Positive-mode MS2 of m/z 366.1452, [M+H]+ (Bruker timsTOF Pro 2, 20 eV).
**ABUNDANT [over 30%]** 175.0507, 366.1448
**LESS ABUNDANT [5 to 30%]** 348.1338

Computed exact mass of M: 365.1376
Deduce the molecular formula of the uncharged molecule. C20H19N3O4
Give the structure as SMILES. c1cc2[nH]c(=O)n(C)c2cc1C(=O)N1CC(C(=O)O)C(c2ccccc2)C1
